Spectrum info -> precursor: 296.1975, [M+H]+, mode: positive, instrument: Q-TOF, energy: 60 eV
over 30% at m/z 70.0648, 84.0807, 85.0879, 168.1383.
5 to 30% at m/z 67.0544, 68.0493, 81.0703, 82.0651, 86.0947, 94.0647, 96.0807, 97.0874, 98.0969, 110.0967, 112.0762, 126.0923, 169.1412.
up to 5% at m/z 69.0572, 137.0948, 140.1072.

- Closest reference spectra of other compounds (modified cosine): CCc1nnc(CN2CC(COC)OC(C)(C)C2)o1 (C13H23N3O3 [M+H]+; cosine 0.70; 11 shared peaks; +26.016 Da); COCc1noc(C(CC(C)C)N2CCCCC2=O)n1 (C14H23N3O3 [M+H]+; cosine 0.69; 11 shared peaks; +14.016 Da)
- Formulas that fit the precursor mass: C12H26FN3O4 (-1.7 ppm), C15H25N3O3 (+2.1 ppm), C10H26ClN7O (+5.0 ppm), C12H29N3O3S (-9.3 ppm); 13 CHNOPSFCl formulas within 10 ppm
- what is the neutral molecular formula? C15H25N3O3
- MS2 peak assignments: 168.1383 C10H18NO+; 110.0967 C7H12N+; 96.0807 C6H10N+; 84.0807 C5H10N+; 70.0648 C4H8N+
- Determine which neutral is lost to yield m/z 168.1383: C5H8N2O2
- DBE: 5
- Which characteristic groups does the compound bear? amide; lactam; tertiary amine; piperazine; morpholine
- Candidate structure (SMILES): CC1(C)CN(CC(=O)N2CCNC(=O)C2)C2CCCC2O1
- Known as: 4-{2-[(4aR,7aR)-2,2-dimethyl-octahydrocyclopenta[b][1,4]oxazin-4-yl]acetyl}piperazin-2-one
